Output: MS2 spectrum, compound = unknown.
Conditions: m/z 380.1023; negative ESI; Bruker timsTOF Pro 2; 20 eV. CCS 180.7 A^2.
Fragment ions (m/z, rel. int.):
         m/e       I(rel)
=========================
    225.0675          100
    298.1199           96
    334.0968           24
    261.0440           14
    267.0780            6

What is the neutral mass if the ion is [M+HCOO]-? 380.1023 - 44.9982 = 335.1041 Da.
Formula: C16H18ClN3O3, +1.3 ppm, RDBE 9 (one of 72 candidates at 10 ppm).
What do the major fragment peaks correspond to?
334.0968 C16H17ClN3O3-, loss of formic acid from the adduct (CH2O2)
298.1199 C16H16N3O3-, loss of CH3ClO2
267.0780 C15H11N2O3-, loss of C2H8ClNO2
261.0440 C13H10ClN2O2-, loss of C4H9NO3
225.0675 C13H9N2O2-, loss of C4H10ClNO3
The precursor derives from 2-[1-(2-chloro-5-cyanobenzoyl)-3-hydroxypiperidin-3-yl]-N-methylacetamide (C16H18ClN3O3), SMILES CNC(=O)CC1(O)CCCN(C(=O)c2cc(C#N)ccc2Cl)C1.
